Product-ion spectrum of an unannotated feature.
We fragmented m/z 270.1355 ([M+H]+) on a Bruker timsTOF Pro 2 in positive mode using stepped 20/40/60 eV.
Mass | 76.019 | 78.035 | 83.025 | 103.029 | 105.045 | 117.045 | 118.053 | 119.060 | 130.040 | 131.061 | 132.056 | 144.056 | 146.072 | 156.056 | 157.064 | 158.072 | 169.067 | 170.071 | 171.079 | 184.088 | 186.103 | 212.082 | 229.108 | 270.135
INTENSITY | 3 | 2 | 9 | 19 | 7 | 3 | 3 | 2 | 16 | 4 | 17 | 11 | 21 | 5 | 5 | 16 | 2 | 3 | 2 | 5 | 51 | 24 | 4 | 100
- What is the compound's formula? C14H15N5O
- Identify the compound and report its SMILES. Cc1noc(C2CCCN(c3ccc(C#N)nc3)C2)n1
- Identity: 5-[3-(3-methyl-1,2,4-oxadiazol-5-yl)piperidin-1-yl]pyridine-2-carbonitrile
